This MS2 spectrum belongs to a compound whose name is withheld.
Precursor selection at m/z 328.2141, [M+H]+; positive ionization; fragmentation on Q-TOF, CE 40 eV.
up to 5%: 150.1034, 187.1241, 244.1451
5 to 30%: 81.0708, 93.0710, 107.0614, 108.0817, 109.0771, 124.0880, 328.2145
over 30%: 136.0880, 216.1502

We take [M+H]+, so the intact neutral weighs 328.2141 - 1.0073 = 327.2068 Da.
Formula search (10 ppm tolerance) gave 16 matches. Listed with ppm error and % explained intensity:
C15H26FN5O2 -0.7 ppm, 53%
C16H30N3O2P -2.3 ppm, 53%
C18H25N5O +2.8 ppm, 100%
Chosen: C18H25N5O. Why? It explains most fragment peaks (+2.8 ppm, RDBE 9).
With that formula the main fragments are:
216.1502 C13H18N3+, loss of C5H8N2O
136.0880 C7H10N3+, loss of C11H16N2O
124.0880 C6H10N3+, loss of C12H16N2O
109.0771 C6H9N2+, loss of C12H17N3O
107.0614 C6H7N2+, loss of C12H19N3O
93.0710 C7H9+, loss of C11H17N5O
81.0708 C6H9+, loss of C12H17N5O
Fragmentation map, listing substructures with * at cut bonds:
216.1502 *C12CCCC1CN(c1nc(C)cnc1C)C2
124.0880 *N(*)c1nc(C)cnc1C
109.0771 *c1nc(C)cnc1C
107.0614 *c1nc(C)cnc1C
Candidate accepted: C1CCC2(c3nc(C(C)C)no3)CN(c3nc(C)cnc3C)CC12, C18H25N5O.
